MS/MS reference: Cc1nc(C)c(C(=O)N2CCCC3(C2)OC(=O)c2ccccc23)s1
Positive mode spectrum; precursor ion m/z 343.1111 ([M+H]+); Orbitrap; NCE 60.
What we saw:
+ (0-5%)	184.0758,186.0914
++ (5-30%)	70.9947
+++ (30-100%)	112.0213,140.0163
